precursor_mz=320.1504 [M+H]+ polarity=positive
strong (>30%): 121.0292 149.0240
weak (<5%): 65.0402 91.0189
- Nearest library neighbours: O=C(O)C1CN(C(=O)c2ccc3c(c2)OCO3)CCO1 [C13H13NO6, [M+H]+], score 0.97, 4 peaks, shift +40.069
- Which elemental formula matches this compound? C17H21NO5
- Peak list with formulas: 149.0240 C8H5O3+, 121.0292 C7H5O2+
- Groups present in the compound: ester; amide; methoxy; benzene ring
- Proposed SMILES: COC(=O)C1(NC(=O)c2ccc3c(c2)OCO3)CCC(C)CC1
- Which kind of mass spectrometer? Bruker timsTOF Pro 2
- Collision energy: 60 eV
- CCS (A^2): 173.9
